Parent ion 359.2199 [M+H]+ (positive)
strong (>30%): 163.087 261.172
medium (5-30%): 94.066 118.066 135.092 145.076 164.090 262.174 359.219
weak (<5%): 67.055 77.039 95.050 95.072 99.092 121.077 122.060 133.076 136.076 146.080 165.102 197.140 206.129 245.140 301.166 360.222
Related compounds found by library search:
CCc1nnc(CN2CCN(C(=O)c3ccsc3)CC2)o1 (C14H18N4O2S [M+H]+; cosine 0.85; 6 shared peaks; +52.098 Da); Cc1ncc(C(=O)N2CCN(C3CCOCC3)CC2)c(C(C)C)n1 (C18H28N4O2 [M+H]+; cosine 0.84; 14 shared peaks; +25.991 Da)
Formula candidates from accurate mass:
C18H26N6O2 (+2.5 ppm), C20H32F2OS (-4.4 ppm), C14H32ClFN4O3 (-5.8 ppm), C15H30N6O2S (-6.9 ppm); 39 CHNOPSFCl formulas within 10 ppm
Assigned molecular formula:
C18H26N6O2
Total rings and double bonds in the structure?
9
Predicted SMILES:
CCc1nc(CN2CCN(C(=O)c3cnc(C)nc3C(C)C)CC2)no1
Which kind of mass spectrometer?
Bruker timsTOF Pro 2
CE:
stepped 20/40/60 eV
Collision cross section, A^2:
192.3
